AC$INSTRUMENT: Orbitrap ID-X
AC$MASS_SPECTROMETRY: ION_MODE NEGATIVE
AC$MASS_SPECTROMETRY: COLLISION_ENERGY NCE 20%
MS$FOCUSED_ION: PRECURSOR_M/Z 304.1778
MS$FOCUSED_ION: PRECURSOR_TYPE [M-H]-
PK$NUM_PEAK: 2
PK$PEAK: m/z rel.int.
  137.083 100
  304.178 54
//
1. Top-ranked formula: C15H23N5O2
2. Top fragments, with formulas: 137.083 C6H9N4-
3. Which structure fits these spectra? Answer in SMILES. CC(=O)NC1(C(=O)N2CCC(c3ncn[nH]3)C2)CCCCC1
